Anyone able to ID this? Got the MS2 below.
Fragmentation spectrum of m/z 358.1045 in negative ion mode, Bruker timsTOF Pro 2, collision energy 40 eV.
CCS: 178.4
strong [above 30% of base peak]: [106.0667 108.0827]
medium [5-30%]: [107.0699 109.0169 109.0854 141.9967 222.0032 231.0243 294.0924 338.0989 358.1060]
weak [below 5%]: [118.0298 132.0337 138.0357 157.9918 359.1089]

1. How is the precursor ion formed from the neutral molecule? [M-H]-
2. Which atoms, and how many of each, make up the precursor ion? C15H18F2N3O3S-
3. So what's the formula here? C15H19F2N3O3S
4. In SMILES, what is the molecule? N#CC1(CNS(=O)(=O)c2cccnc2OCC(F)F)CCCCC1
